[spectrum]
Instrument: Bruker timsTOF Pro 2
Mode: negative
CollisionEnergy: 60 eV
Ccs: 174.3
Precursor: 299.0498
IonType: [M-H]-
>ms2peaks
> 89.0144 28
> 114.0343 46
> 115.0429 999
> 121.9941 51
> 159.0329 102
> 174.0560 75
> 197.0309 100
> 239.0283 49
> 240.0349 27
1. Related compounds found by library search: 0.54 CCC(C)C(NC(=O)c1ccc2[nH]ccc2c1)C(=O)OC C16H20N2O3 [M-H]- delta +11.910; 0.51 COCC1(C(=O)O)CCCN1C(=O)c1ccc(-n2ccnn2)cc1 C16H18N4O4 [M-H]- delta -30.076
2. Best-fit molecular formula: C15H12N2O3S
3. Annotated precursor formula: C15H11N2O3S-
4. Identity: methyl 4-({4-oxo-3H,4H-thieno[3,2-d]pyrimidin-2-yl}methyl)benzoate
5. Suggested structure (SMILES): COC(=O)c1ccc(Cc2nc3ccsc3c(=O)[nH]2)cc1
